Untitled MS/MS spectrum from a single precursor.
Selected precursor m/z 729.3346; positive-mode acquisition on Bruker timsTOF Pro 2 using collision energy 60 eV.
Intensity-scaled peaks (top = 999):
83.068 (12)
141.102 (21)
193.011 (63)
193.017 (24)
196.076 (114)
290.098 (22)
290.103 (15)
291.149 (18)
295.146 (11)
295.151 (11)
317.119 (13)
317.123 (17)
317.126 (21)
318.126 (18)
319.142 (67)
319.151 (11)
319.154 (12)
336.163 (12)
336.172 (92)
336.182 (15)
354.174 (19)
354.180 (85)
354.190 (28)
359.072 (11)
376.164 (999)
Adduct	[2M+Na]+
Neutral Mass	353.1739
Precursor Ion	C40H46N6NaO6+
Fragments	376.164 C20H23N3NaO3+; 319.142 C18H20N2NaO2+; 196.076 C13H10NO+
Formula	C20H23N3O3
Rdbe	11
Groups	amide; alcohol; benzene ring; pyridine; piperidine
Smiles	Cc1ccc(-c2cncc(C(=O)N3CCCC(O)(CC(N)=O)C3)c2)cc1
